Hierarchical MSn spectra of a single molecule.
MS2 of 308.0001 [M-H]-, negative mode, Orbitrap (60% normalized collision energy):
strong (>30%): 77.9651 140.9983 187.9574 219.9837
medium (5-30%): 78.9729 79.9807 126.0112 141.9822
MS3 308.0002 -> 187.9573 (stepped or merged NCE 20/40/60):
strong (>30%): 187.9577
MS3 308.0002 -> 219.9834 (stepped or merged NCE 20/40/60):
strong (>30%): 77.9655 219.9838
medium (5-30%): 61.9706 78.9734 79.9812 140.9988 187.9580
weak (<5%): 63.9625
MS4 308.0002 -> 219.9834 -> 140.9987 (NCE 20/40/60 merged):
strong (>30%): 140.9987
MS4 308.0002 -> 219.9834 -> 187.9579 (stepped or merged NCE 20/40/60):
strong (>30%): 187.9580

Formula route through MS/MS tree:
C10H11ClNO6S- -(C4H8O4)-> C6H3ClNO2S-
C10H11ClNO6S- -(C3H4O3)-> C7H7ClNO3S- -(CH4O)-> C6H3ClNO2S-
Question: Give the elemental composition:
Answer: C10H12ClNO6S
Question: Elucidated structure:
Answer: N(CC(O)C(=O)O)S(=O)(=O)c1ccc(Cl)cc1OC
